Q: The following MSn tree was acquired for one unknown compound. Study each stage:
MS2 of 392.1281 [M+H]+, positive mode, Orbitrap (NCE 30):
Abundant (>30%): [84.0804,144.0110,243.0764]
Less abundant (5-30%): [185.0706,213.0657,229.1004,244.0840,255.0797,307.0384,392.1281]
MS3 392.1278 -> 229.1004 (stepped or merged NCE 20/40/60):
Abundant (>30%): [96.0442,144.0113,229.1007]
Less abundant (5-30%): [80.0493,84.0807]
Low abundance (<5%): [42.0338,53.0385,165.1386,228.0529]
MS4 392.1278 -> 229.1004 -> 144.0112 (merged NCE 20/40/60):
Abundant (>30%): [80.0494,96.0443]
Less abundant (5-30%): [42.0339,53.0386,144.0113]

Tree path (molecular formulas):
C18H22N3O5S+ -(C8H5NO3)-> C10H17N2O2S+ -(C5H11N)-> C5H6NO2S+
Provide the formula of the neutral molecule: C18H21N3O5S. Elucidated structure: Cn1cc(S(=O)(=O)N2CCCCC2)cc1C(=O)Nc1ccc2c(c1)OCO2.
